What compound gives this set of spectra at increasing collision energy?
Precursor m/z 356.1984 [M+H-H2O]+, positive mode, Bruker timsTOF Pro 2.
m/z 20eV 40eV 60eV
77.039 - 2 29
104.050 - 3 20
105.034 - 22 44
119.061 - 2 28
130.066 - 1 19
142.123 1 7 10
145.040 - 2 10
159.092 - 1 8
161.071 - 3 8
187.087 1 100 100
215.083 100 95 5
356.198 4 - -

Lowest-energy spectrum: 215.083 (C12H11N2O2+) on top. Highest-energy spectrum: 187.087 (C11H11N2O+) on top.
Which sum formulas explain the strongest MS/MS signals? 215.083 C12H11N2O2+; 187.087 C11H11N2O+; 130.066 C9H8N+; 119.061 C7H7N2+; 105.034 C7H5O+; 104.050 C7H6N+; 77.039 C6H5+
Molecular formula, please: C20H27N3O4
Exam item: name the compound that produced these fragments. 1-benzoyl-N-{[5-(dimethylcarbamoyl)oxolan-2-yl]methyl}pyrrolidine-2-carboxamide
Give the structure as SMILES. CN(C)C(=O)C1CCC(CNC(=O)C2CCCN2C(=O)c2ccccc2)O1
